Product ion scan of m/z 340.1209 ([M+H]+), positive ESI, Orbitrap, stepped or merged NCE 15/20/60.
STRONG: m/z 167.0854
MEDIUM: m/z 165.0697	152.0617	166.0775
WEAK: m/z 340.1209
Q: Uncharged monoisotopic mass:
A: 339.1138
Q: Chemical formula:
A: C19H18ClN3O
Q: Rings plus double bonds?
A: 12
Q: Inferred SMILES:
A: Cc1c(Cl)c(C(=O)NC(c2ccccc2)c2ccccc2)nn1C
